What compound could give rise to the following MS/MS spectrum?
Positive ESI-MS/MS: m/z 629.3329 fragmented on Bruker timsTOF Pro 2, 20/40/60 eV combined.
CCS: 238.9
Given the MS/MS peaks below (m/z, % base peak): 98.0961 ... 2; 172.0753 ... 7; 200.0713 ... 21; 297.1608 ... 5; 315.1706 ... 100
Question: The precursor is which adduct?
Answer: [2M+H]+
Question: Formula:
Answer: C18H22N2O3
Question: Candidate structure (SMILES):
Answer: c1(=O)c(C)c(C(=O)N2CCCC(C)(O)C2)c2ccccc2n1C
